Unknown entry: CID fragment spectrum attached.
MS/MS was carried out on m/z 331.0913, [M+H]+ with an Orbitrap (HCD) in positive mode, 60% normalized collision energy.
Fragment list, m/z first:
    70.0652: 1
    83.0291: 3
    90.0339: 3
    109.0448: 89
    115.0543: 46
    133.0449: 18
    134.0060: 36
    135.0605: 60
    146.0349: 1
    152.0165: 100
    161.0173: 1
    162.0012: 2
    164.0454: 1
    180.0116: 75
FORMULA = C17H15FN2O2S
SMILES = O=C(NCC(CO)c1ccc(F)cc1)c1nsc2ccccc12
